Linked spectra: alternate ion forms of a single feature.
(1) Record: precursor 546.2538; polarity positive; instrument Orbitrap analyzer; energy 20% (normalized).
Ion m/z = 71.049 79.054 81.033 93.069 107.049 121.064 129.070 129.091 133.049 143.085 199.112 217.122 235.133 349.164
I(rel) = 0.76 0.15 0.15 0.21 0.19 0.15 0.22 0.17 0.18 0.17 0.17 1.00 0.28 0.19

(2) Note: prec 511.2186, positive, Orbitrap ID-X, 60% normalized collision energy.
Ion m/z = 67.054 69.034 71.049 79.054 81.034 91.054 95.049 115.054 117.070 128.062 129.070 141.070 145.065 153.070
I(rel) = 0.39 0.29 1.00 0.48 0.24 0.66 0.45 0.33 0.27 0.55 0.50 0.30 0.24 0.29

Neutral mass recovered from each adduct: 528.2200 from 546.2538 as [M+NH4]+; 528.2219 from 511.2186 as [M+H-H2O]+.
- What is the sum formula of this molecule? C25H36O12
- What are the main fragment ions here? from the [M+NH4]+ precursor, 235.133 C14H19O3+; 217.122 C14H17O2+; 129.070 C10H9+; 93.069 C7H9+; 71.049 C4H7O+
- Give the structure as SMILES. OCC=CC#CC#CC=CCCC(CCO)OC1OC(CO)C(O)C(O)C1OC1OCC(O)C(O)C1O
- Name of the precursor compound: Coreoside b
